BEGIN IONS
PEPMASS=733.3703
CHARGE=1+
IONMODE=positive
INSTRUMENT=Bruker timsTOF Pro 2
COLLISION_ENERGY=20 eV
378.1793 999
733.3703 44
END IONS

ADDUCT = [2M+Na]+
FORMULA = C20H25N3O3
FRAGMENTS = 378.1793 C20H25N3NaO3+
